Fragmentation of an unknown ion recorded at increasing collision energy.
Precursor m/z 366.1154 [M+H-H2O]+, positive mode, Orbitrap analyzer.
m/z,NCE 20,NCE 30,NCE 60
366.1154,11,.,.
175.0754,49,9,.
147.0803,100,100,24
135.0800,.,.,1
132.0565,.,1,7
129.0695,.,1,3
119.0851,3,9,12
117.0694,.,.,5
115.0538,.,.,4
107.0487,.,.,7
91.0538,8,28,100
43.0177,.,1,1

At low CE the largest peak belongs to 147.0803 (C10H11O+); by high CE, 91.0538 (C7H7+) is largest.
Peak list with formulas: 175.0754 C11H11O2+; 147.0803 C10H11O+; 119.0851 C9H11+; 91.0538 C7H7+. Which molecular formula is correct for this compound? C21H21NO4S. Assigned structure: COc1ccccc1C1(C(=O)NCC(O)(c2ccoc2)c2cccs2)CC1.
